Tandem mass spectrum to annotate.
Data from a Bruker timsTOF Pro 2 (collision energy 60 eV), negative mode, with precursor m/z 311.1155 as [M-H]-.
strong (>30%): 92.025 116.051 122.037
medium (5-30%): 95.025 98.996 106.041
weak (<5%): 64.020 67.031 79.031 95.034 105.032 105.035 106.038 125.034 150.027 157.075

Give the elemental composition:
C16H16N4O3
Which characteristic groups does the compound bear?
ester, amide, methoxy, benzene ring, indole, pyrazole
Which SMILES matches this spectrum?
COC(=O)C(Cc1c[nH]c2ccccc12)NC(=O)c1cc[nH]n1
What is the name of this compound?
methyl 3-(1H-indol-3-yl)-2-[(1H-pyrazol-3-yl)formamido]propanoate
